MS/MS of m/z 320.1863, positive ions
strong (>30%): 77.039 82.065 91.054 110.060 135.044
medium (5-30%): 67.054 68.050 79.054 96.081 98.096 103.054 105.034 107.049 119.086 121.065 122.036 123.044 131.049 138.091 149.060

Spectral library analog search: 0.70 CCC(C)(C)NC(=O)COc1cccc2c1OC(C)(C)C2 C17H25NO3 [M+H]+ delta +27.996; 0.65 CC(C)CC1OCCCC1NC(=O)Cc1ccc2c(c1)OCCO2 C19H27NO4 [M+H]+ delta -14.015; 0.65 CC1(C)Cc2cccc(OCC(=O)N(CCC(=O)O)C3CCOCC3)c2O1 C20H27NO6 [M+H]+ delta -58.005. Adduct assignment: [M+H]+. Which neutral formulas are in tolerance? C18H25NO4 (+2.1 ppm), C19H21N5 (-2.1 ppm), C8H24ClF2N9 (-6.6 ppm); 20 CHNOPSFCl formulas within 10 ppm. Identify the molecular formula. C18H25NO4. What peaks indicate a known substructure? 91.054 = benzyl/tropylium; 77.039 = phenyl. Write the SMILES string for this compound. CN(CC1(CO)CC1)C(=O)COc1cccc2c1OC(C)(C)C2. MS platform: Bruker timsTOF Pro 2. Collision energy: 60 eV. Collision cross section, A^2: 176.7.
